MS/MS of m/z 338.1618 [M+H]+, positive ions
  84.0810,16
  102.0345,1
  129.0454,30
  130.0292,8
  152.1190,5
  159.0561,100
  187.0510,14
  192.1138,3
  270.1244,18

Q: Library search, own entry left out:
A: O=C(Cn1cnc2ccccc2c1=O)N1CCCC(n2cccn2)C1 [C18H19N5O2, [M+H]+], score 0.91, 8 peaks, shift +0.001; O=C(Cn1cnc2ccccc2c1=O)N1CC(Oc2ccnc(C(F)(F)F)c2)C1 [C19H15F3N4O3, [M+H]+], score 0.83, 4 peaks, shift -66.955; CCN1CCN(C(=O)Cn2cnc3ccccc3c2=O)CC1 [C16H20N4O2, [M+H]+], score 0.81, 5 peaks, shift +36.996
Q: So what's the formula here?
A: C18H19N5O2
Q: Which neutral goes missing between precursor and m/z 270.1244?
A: C3H4N2
Q: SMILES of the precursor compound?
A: O=C(Cn1cnc2ccccc2c1=O)N1CCCC1Cn1cccn1
Q: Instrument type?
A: Bruker timsTOF Pro 2
Q: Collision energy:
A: 40 eV
Q: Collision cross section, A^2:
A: 173.6
